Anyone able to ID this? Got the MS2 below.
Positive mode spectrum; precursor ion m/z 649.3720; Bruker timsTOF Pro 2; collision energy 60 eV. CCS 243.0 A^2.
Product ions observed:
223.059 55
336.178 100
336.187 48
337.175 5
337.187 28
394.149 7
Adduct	[2M+Na]+
Formula	C17H23N5O
Smiles	CCC1CCCN(C(=O)NCc2ccnc(-n3cccn3)c2)C1
